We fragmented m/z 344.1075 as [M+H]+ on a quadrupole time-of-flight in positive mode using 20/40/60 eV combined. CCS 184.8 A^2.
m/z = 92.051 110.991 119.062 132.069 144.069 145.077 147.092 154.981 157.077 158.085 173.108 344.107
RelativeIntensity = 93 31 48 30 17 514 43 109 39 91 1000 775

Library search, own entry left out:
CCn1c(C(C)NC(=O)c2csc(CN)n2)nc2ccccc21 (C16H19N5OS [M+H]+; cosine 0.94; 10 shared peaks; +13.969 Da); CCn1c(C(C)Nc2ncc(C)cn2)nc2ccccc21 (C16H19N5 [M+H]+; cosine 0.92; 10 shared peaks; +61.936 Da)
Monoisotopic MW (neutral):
343.0991
Elemental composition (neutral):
C17H17N3O3S
Annotated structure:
CCn1c(C(C)NC(=O)c2ccc(C(=O)O)s2)nc2ccccc21
